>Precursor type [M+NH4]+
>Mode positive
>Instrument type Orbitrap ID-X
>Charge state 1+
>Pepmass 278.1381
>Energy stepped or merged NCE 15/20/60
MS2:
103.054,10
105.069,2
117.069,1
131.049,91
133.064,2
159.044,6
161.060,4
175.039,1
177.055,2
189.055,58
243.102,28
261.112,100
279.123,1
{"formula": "C15H16O4", "np_class": "Shikimates and Phenylpropanoids > Coumarins > Simple coumarins", "smiles": "COc1ccc2ccc(=O)oc2c1CC(=O)C(C)C", "name": "Isomeranzin"}
